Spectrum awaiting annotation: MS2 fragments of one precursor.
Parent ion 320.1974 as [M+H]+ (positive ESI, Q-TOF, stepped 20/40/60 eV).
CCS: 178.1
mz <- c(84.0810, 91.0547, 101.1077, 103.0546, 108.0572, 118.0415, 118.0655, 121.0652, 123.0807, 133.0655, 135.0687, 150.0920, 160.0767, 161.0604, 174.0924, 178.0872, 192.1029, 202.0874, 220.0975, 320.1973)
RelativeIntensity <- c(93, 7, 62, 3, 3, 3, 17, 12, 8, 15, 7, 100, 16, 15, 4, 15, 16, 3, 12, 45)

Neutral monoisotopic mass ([M+H]+): 320.1974 - 1.0073 = 319.1901 Da
Candidate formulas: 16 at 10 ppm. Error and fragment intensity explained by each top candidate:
C10H25N9OS -0.5 ppm, 86%
C17H25N3O3 +1.7 ppm, 100%
C11H26N7O2P +4.9 ppm, 75%
C10H22FN9O2 +6.5 ppm, 80%
The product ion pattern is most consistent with C17H25N3O3 (mass error +1.7 ppm, RDBE 7).
Annotated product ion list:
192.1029 C11H14NO2+, loss of C6H12N2O
178.0872 C10H12NO2+, loss of C7H14N2O
161.0604 C10H9O2+, loss of C7H17N3O
160.0767 C10H10NO+, loss of C7H16N2O2
150.0920 C9H12NO+, loss of C8H14N2O2
133.0655 C9H9O+, loss of C8H17N3O2
118.0655 C8H8N+, loss of C9H18N2O3
101.1077 C5H13N2+, loss of C12H13NO3
84.0810 C5H10N+, loss of C12H16N2O3; tetrahydropyridinium (piperidine type)
Observed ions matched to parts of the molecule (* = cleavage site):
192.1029 *C(Cc1cccc(OC)c1)NC(C)=O
161.0604 *C(=O)C(*)Cc1cccc(OC)c1
160.0767 *c1cccc(CC(*)NC(C)=O)c1
150.0920 *NC(*)Cc1cccc(OC)c1
Answer: C17H25N3O3, COc1cccc(CC(NC(C)=O)C(=O)N2CCCC(N)C2)c1
